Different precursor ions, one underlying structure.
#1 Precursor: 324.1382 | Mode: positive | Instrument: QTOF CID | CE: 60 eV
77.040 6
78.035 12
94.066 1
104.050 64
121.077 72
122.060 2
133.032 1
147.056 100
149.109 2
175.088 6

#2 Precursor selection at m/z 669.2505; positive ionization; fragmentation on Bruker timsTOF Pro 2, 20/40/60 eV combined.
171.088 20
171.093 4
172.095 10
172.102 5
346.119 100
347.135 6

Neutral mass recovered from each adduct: 323.1309 from 324.1382 as [M+H]+; 323.1306 from 669.2505 as [2M+Na]+.
formula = C15H21N3O3S
fragments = from the [M+H]+ precursor, 175.088 C10H11N2O+, 147.056 C8H7N2O+, 121.077 C7H9N2+, 104.050 C7H6N+, 78.035 C5H4N+
smiles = CC1(NC(=O)Nc2ccc(C3CCC3)cn2)CCS(=O)(=O)C1
name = 1-(5-cyclobutylpyridin-2-yl)-3-(3-methyl-1,1-dioxo-1lambda6-thiolan-3-yl)urea
